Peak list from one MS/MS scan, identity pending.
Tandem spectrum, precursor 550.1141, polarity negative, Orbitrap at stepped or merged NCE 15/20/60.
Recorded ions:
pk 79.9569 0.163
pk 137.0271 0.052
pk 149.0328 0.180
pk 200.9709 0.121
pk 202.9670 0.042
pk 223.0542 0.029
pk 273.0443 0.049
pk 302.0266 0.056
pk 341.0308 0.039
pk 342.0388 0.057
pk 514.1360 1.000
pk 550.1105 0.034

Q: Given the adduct [M+Cl]-, what is the neutral mass? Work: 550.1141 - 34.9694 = 515.1447 Da.
Formula: C21H24F3N5O5S, -0.6 ppm, RDBE 11 (one of 222 candidates at 5 ppm).
With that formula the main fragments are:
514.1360 C21H23F3N5O5S-, loss of hydrogen chloride (ClH)
149.0328 C5H4F3N2-, loss of C16H20ClN3O5S
79.9569 O3S-, loss of C21H24ClF3N5O2
Substructures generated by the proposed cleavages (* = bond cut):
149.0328 *c1c(C(F)(F)F)n[nH]c1C
Structure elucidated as Cc1[nH]nc(C(F)(F)F)c1Cc1sc2c(c1C(=O)N1CC(C)(O)CO1)c(=O)n(C)c(=O)n2C(C)C; its formula is C21H24F3N5O5S.
